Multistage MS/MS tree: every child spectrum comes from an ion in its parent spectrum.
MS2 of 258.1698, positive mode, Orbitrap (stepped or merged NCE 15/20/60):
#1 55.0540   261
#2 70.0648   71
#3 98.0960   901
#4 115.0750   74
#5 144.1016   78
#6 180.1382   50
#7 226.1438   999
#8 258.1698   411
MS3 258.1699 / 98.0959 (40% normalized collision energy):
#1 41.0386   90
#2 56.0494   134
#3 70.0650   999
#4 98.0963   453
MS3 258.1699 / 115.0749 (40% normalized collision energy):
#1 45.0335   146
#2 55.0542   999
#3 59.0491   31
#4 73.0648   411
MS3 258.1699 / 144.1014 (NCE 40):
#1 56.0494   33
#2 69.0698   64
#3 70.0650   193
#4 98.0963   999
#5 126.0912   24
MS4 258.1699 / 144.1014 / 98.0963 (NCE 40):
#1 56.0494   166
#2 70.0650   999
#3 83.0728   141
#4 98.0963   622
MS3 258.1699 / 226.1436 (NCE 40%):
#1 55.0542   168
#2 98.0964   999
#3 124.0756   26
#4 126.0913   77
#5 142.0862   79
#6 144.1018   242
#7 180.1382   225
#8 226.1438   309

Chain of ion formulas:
C13H24NO4+, minus C7H12O4 gives C6H12N+
C13H24NO4+, minus C7H13NO2 gives C6H11O2+
C13H24NO4+, minus C6H10O2 gives C7H14NO2+, minus CH2O2 gives C6H12N+
C13H24NO4+, minus CH4O gives C12H20NO3+
How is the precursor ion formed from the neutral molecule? [M+H]+. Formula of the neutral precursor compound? C13H23NO4. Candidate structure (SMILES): COC(C)CCC(=O)N1CCCC(C)(C(=O)O)C1.
